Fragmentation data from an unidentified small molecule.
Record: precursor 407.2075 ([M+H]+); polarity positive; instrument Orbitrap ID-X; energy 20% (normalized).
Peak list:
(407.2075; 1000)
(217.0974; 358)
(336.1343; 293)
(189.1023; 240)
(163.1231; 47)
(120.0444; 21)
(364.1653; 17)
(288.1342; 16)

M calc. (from [M+H]+): 407.2075 - 1.0073 = 406.2002 Da
Mass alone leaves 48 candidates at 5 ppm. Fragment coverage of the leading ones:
C23H26N4O3 -0.7 ppm, 100%
C14H28FN8O3P -0.9 ppm, 100%
C18H27ClN8O +1.4 ppm, 100%
C17H27N8O2P +1.9 ppm, 100%
Parsimony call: C23H26N4O3 (-0.7 ppm, RDBE 13) beats C18H27ClN8O, which covers the fragments equally but needs more heteroatom kinds.
Fragment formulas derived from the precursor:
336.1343 C19H18N3O3+, loss of pyrrolidine (C4H9N)
217.0974 C12H13N2O2+, loss of C11H14N2O
189.1023 C11H13N2O+, loss of C12H14N2O2
163.1231 C10H15N2+, loss of C13H12N2O3
Each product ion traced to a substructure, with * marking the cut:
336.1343 *C(=O)c1ccc(NC(=O)C(=O)N2CCN(c3ccccc3)CC2)cc1
163.1231 *N1CCN(c2ccccc2)CC1
It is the C23H26N4O3 compound drawn as O=C(Nc1ccc(C(=O)N2CCCC2)cc1)C(=O)N1CCN(c2ccccc2)CC1.
